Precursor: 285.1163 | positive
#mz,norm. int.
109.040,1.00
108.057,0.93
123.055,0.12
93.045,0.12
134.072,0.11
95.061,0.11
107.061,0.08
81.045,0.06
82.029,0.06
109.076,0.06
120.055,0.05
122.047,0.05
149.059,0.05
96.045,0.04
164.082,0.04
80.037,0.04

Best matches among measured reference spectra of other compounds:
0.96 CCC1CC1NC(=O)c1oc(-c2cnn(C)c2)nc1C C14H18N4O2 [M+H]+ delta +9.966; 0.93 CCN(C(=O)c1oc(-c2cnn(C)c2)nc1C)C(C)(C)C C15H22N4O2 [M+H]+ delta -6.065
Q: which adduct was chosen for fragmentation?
[M+H]+
Possible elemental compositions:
C11H21FO5S (-1.2 ppm), C12H14F2N4O2 (+1.9 ppm), C10H19F2N2O3P (-3.9 ppm); 28 CHNOPSFCl formulas within 10 ppm
Which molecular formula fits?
C12H14F2N4O2
Ion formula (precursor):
C12H15F2N4O2+
Annotated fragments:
134.072 C7H8N3+; 123.055 C6H7N2O+; 120.055 C6H6N3+; 109.040 C5H5N2O+; 95.061 C5H7N2+; 93.045 C5H5N2+; 82.029 C4H4NO+; 81.045 C4H5N2+
Resolved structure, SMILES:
Cc1nc(-c2cnn(C)c2)oc1C(=O)NCC(C)(F)F
Structure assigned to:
N-(2,2-difluoropropyl)-4-methyl-2-(1-methyl-1H-pyrazol-4-yl)-1,3-oxazole-5-carboxamide
Which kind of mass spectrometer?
Bruker timsTOF Pro 2
Which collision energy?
60 eV
CCS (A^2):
166.5
